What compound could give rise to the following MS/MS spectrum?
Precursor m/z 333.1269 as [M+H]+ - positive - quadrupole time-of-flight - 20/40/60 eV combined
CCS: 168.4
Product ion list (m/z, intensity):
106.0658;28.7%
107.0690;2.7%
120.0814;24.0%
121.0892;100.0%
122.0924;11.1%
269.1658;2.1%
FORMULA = C17H20N2O3S
SMILES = CC(=O)Nc1cc(S(=O)(=O)Nc2ccc(C)cc2C)ccc1C
